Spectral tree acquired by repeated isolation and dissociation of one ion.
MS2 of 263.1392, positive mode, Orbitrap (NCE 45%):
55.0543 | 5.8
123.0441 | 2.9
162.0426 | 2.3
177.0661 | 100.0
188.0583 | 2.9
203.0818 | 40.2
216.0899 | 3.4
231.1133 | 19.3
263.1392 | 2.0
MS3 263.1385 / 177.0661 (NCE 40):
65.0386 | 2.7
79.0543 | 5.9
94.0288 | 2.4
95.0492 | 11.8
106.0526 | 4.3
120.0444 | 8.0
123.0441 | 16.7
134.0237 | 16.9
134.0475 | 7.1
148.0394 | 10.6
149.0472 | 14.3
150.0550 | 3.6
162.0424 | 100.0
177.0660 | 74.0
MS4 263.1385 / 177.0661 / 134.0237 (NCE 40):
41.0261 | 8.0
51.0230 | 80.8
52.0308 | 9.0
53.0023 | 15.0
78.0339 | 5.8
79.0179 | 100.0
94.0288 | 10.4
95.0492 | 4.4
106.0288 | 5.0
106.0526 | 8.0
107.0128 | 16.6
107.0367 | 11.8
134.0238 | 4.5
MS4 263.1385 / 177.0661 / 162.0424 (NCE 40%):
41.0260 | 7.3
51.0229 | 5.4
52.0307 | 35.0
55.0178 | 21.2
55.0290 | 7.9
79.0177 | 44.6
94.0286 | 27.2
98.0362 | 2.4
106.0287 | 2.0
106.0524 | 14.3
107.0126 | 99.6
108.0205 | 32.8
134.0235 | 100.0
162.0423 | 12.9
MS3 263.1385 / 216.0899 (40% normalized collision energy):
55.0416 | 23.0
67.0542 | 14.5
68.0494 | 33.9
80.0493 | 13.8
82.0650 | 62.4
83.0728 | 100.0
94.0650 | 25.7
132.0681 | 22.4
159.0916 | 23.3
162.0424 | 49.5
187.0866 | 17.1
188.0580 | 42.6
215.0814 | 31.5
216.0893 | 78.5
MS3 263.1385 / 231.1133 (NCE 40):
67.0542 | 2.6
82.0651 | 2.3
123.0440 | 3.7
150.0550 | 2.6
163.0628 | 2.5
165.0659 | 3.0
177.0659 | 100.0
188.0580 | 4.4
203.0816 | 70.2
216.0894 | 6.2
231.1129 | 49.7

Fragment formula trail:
C14H19N2O3+, minus C5H10O gives C9H9N2O2+, minus C2H5N gives C7H4NO2+
C14H19N2O3+, minus C5H10O gives C9H9N2O2+, minus CH3 gives C8H6N2O2+
C14H19N2O3+, minus C2H7O gives C12H12N2O2+
C14H19N2O3+, minus CH4O gives C13H15N2O2+
1. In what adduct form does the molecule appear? [M+H]+
2. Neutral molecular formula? C14H18N2O3
3. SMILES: COc1ccc2oc(N3CCC(OC)CC3)nc2c1
